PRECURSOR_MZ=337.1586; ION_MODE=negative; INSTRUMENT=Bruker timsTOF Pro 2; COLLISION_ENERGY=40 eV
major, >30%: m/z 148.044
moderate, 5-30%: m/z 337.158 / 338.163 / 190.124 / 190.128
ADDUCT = [M-H]-
CANDIDATE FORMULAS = C17H26N2O3S (-1.6 ppm), C14H24F2N2O5 (+1.6 ppm), C22H23FO2 (-6.9 ppm), C20H22N2O3 (+8.4 ppm); 44 CHNOPSFCl formulas within 10 ppm
FORMULA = C17H26N2O3S
SMILES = CC(C)CC(=O)NCc1cccc(S(=O)(=O)N2CCCCC2)c1
